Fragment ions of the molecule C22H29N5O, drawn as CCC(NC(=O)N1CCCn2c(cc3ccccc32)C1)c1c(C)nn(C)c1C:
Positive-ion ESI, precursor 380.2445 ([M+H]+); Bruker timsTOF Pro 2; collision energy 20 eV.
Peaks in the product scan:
111.092 100
151.123 39
153.103 9
213.103 11
270.161 25
380.245 2
Ion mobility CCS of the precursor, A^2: 185.3
